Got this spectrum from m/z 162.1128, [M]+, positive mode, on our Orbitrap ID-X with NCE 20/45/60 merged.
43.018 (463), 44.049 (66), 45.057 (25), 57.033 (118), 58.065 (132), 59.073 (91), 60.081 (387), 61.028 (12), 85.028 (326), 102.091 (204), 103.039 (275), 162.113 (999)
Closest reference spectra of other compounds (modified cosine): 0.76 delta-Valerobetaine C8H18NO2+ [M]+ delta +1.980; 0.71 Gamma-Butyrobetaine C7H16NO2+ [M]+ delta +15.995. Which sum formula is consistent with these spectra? C7H16NO3+. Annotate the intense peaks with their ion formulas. 85.028 C4H5O2+, 60.081 C3H10N+, 43.018 C2H3O+. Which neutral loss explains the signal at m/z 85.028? C3H11NO. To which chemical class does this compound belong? Quaternary ammonium salts. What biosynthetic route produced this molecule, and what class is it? Fatty acids > Fatty esters > Fatty acyl carnitines. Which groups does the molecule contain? carboxylic acid; alcohol; quaternary ammonium. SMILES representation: C(=O)(O)CC(O)C[N+](C)(C)C. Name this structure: L-carnitine. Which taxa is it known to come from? Homo sapiens, Caenorhabditis elegans.
